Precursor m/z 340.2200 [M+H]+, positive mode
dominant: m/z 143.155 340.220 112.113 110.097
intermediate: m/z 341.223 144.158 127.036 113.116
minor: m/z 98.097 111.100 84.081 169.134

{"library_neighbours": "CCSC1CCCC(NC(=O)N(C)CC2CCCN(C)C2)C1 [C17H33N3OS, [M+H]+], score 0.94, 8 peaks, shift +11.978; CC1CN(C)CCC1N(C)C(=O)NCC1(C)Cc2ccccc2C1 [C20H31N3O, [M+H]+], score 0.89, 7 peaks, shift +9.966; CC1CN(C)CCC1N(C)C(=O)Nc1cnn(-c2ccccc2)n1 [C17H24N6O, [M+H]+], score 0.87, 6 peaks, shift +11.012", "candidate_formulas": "C13H25N9O2 (-1.2 ppm), C18H27F2N3O (+1.5 ppm), C16H32F2NO2P (-3.4 ppm), C17H32ClF2NO (-3.9 ppm), C17H35Cl2NO (+9.3 ppm); 21 CHNOPSFCl formulas within 10 ppm", "formula": "C18H27F2N3O", "smiles": "c1(F)ccc(C(C)CNC(=O)N(C)CC2CCCN(C)C2)cc1F", "instrument": "Bruker timsTOF Pro 2", "collision_energy": "stepped 20/40/60 eV", "ccs": "170.1"}
